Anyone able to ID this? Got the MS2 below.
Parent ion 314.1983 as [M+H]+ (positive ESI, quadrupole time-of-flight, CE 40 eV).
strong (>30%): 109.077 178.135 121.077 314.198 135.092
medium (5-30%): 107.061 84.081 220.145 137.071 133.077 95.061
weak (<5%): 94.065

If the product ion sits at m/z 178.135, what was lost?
C7H8N2O
Which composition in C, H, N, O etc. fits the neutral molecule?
C17H23N5O
List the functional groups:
amide; aniline nitrogen; pyridine; pyrazole
Proposed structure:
Cc1n[nH]c(C)c1CC(=O)N1CCCN(c2ccncc2)CC1
